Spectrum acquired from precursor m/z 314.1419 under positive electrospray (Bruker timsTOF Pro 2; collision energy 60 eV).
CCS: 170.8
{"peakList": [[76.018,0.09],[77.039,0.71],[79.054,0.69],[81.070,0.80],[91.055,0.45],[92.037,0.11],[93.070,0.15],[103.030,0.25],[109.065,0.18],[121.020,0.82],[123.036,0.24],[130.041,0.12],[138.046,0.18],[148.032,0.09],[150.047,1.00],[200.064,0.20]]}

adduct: [M+H]+
neutral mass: 313.1339
precursor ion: C16H17FN5O+
fragments: 150.047 C7H5FN3+, 121.020 C6H2FN2+, 91.055 C7H7+, 81.070 C6H9+, 79.054 C6H7+
formula: C16H16FN5O
rdbe: 11
groups: aniline nitrogen; nitrile; pyridine; pyrrolidine; aryl fluoride
smiles: Cc1noc(C23CCCC2CN(c2ncc(C#N)cc2F)C3)n1
